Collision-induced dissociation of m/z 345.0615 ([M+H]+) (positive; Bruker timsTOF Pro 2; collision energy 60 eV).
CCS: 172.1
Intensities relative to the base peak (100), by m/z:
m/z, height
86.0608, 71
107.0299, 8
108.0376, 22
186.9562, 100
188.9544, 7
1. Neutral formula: C14H18BrFN2O2
2. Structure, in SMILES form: CCN(Cc1cc(Br)ccc1F)C(=O)C1COCCN1
3. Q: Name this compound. N-[(5-bromo-2-fluorophenyl)methyl]-N-ethylmorpholine-3-carboxamide
